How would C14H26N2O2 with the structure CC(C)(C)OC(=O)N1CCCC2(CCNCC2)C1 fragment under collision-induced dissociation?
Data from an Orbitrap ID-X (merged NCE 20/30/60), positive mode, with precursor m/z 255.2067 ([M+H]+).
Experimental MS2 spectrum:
> 44.0493 4 = C2H6N+
> 57.0697 8 = C4H9+
> 67.0539 10 = C5H7+
> 70.0649 5 = C4H8N+
> 98.0962 4 = C6H12N+
> 109.1010 16 = C8H13+
> 110.0962 4 = C7H12N+
> 126.1276 17 = C8H16N+
> 138.1277 18 = C9H16N+
> 155.1542 100 = C9H19N2+
> 199.1442 33 = C10H19N2O2+
> 255.2069 7 = C14H27N2O2+
